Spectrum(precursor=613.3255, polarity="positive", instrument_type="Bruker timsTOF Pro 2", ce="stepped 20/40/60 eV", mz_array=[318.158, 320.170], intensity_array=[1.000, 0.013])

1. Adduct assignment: [2M+Na]+
2. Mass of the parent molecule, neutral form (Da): 295.1685
3. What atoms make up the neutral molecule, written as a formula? C18H21N3O
4. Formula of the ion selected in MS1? C36H42N6NaO2+
5. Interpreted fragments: 318.158 C18H21N3NaO+
